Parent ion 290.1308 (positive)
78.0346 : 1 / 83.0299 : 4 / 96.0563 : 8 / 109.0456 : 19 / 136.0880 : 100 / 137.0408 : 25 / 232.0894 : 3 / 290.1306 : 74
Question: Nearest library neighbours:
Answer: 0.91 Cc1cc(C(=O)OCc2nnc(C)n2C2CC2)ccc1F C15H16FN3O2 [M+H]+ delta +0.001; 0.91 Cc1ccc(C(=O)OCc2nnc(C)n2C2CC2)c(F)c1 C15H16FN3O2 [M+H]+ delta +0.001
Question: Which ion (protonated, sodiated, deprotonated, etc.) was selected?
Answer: [M+H]+
Question: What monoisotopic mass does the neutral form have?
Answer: 289.1227
Question: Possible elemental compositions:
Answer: C17H20ClNO (+0.6 ppm), C15H16FN3O2 (+3.0 ppm), C10H17ClFN7 (+6.0 ppm); 25 CHNOPSFCl formulas within 10 ppm
Question: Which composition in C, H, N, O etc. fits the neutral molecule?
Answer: C15H16FN3O2
Question: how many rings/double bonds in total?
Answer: 9
Question: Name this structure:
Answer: (4-cyclopropyl-5-methyl-4H-1,2,4-triazol-3-yl)methyl 3-fluoro-4-methylbenzoate
Question: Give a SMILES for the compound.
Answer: Cc1ccc(C(=O)OCc2nnc(C)n2C2CC2)cc1F
Question: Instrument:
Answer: Bruker timsTOF Pro 2
Question: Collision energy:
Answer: stepped 20/40/60 eV
Question: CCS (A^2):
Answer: 168.1
